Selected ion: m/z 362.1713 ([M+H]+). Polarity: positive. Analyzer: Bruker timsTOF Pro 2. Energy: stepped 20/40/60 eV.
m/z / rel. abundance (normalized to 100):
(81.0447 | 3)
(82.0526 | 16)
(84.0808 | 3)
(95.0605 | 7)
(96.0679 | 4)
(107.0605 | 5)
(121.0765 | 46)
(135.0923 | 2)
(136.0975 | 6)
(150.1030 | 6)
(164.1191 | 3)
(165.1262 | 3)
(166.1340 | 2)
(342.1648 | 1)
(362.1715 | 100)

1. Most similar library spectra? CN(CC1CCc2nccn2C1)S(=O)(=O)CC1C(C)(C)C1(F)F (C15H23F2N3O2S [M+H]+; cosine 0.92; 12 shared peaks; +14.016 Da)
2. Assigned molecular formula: C16H25F2N3O2S
3. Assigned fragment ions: 150.1030 C8H12N3+, 136.0975 C8H12N2+, 121.0765 C7H9N2+, 95.0605 C5H7N2+, 82.0526 C4H6N2+
4. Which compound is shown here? 1-(2,2-difluorocyclohexyl)-N-({5H,6H,7H,8H-imidazo[1,2-a]pyridin-6-yl}methyl)-N-methylmethanesulfonamide
5. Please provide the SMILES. CN(CC1CCc2nccn2C1)S(=O)(=O)CC1CCCCC1(F)F
